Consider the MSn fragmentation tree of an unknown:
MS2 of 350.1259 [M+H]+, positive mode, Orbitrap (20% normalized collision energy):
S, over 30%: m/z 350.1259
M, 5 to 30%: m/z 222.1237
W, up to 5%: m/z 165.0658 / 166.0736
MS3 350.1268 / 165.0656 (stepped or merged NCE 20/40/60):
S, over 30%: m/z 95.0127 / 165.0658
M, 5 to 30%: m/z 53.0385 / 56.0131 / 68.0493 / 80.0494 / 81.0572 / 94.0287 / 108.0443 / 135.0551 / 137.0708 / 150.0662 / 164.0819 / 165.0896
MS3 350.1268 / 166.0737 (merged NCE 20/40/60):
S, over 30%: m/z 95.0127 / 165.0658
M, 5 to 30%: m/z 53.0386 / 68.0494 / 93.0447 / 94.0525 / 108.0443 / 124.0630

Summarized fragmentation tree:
C17H21ClN3O3+, minus C9H12ClNO gives C8H9N2O2+
Q: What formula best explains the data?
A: C17H20ClN3O3
Q: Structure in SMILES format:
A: Cc1nnc(C23COCC2CN(CCOc2ccc(Cl)cc2)C3)o1
